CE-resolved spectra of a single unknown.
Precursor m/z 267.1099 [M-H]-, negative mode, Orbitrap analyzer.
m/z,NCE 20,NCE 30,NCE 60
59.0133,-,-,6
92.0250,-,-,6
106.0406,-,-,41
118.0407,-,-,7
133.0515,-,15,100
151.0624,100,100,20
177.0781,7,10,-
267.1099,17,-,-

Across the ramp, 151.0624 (C6H7N4O-) is the base peak at the low end and 133.0515 (C6H5N4-) at the high end.
Neutral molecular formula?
C11H16N4O4
Report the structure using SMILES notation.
OCC1OC(n2cnc3c2NC=NCC3O)CC1O
Name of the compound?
pentostatin
